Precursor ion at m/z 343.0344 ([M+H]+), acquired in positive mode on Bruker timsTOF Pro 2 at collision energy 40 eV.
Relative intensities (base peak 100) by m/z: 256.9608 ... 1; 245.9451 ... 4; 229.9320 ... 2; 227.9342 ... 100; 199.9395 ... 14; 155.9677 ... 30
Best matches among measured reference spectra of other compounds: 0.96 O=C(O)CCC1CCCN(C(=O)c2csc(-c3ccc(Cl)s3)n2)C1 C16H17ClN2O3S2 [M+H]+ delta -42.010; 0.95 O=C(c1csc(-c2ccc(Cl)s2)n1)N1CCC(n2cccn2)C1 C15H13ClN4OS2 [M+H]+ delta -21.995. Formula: C14H15ClN2O2S2. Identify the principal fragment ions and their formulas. 227.9342 C8H3ClNOS2+, 199.9395 C7H3ClNS2+. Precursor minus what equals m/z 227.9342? C6H13NO. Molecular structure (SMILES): c1sc(-c2ccc(Cl)s2)nc1C(=O)N1CCC(OC)CC1.
